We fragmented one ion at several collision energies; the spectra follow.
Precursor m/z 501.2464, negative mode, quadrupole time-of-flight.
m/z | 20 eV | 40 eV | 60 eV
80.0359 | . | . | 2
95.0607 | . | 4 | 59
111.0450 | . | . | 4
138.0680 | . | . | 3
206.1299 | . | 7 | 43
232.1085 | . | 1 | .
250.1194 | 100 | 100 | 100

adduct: [2M-H]-
formula: C12H17N3O3
smiles: Cc1c(C(=O)NC2(C(=O)O)CCCC2)cnn1C
